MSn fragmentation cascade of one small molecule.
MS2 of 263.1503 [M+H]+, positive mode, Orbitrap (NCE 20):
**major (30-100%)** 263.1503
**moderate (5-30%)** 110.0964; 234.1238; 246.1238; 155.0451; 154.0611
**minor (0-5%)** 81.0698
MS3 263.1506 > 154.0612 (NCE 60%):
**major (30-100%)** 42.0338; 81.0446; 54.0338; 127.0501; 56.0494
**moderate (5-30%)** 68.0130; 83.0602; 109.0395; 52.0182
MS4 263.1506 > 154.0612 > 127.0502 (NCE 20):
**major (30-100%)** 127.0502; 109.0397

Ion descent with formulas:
C13H19N4O2+ -(C7H11N)-> C6H8N3O2+ -(CHN)-> C5H7N2O2+
- Top-ranked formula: C13H18N4O2
- Proposed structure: C12(CCC1)NCCC2NC(=O)c1cn(C)c(=O)cn1
